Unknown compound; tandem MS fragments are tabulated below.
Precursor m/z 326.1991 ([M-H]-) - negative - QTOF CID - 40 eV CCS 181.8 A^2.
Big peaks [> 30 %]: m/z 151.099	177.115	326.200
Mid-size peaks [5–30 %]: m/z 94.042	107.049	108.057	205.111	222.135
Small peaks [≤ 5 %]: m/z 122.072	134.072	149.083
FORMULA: C18H25N5O
GROUPS: amide, tertiary amine, benzene ring, piperidine
SMILES: Cc1ccc(CNC(=O)C(C)N2CCC(c3nnc[nH]3)CC2)cc1
